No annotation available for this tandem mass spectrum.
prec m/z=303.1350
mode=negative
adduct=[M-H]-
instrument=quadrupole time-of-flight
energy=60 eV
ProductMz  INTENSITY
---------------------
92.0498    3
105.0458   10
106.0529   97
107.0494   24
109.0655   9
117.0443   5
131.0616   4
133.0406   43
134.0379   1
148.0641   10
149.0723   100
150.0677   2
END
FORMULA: C16H20N2O4
SMILES: CC(=O)Nc1ccc(NC(=O)CC2(C(=O)O)CCCC2)cc1
